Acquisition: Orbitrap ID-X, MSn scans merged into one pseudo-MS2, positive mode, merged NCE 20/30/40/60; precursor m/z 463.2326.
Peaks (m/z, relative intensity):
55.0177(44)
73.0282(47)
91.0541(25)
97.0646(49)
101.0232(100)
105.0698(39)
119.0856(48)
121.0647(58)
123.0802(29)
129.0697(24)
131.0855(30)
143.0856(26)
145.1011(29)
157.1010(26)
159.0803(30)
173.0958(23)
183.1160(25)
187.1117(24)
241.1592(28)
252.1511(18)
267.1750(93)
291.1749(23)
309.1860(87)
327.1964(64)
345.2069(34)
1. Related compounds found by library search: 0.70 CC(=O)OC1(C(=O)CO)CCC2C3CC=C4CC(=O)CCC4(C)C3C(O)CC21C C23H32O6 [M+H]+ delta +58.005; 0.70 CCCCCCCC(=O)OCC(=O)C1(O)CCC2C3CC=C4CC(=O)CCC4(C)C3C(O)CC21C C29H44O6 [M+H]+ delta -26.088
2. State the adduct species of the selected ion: [M+H]+
3. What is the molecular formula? C25H34O8
4. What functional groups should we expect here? carboxylic acid; ester; ketone; alcohol; steroid-type tetracycle
5. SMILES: CC12CCC(=O)C=C1CCC1C2C(O)CC2(C)C1CCC2(O)C(=O)COC(=O)CCC(=O)O
6. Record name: hydrocortisone hemisuccinate
